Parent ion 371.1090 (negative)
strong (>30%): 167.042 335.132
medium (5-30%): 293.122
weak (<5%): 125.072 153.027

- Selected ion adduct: [M+Cl]-
- What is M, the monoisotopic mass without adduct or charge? 336.1398
- Which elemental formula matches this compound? C16H18F2N4O2
- Major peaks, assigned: 335.132 C16H17F2N4O2-, 293.122 C14H15F2N4O-, 167.042 C8H5F2N2-, 125.072 C6H9N2O-
- Hydrogen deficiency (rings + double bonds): 9
- What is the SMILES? CC(=O)N1CCC(NC(=O)Cn2cnc3cc(F)c(F)cc32)CC1
- Instrument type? Orbitrap ID-X
- Collision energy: 30% (normalized)
